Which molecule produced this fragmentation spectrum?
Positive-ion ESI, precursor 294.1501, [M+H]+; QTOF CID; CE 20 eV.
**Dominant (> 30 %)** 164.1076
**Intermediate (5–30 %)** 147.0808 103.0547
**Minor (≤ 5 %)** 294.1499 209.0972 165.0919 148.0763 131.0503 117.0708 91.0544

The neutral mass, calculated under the [M+H]+ assumption, is 294.1501 - 1.0073 = 293.1428 Da.
19 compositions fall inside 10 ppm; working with C19H19NO2 (+4.2 ppm; RDBE 11).
Explained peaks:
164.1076 C10H14NO+, loss of C9H6O
147.0808 C10H11O+, loss of C9H9NO
103.0547 C8H7+, loss of C11H13NO2
The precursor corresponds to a C19H19NO2 species with structure COc1ccc(C2(NC(=O)C3Cc4ccccc43)CC2)cc1.
